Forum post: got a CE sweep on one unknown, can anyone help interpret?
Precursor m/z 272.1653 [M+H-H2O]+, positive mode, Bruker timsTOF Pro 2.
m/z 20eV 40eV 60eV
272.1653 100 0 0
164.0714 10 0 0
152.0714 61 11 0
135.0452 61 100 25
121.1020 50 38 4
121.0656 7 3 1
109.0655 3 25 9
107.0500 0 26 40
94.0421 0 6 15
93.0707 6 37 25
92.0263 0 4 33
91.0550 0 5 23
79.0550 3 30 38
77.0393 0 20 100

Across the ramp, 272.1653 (C17H22NO2+) is the base peak at the low end and 77.0393 (C6H5+) at the high end.
- Product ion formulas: 164.0714 C9H10NO2+; 152.0714 C8H10NO2+; 135.0452 C8H7O2+; 121.1020 C9H13+; 109.0655 C7H9O+; 107.0500 C7H7O+; 94.0421 C6H6O+; 93.0707 C7H9+
- Which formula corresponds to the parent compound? C17H23NO3
- Output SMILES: COc1cccc(C(=O)NCCC2(O)CC3CCC2C3)c1
